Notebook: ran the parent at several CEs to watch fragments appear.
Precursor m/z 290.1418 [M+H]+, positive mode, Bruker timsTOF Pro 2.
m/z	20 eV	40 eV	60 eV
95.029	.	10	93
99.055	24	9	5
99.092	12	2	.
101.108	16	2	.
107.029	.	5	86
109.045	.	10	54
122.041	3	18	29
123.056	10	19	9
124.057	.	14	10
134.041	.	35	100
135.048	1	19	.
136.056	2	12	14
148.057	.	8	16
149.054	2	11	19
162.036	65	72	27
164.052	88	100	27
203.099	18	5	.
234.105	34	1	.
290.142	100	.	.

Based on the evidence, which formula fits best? C14H16FN5O. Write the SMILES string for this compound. CN(C(=O)c1cn(-c2ccc(F)cc2)nn1)C1CCNC1.
